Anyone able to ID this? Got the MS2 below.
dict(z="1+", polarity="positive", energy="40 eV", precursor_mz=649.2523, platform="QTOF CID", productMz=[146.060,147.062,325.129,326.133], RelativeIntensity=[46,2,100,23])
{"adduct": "[2M+H]+", "neutral_mass": "324.1222", "precursor_ion": "C34H33N8O6+", "fragments": "325.129 C17H17N4O3+, 146.060 C9H8NO+", "formula": "C17H16N4O3", "rdbe": "12", "groups": "amide, lactam, benzene ring, pyrimidine", "smiles": "O=C(NCc1ccc2c(c1)CNC2=O)c1cc(=O)[nH]c(C2CC2)n1"}
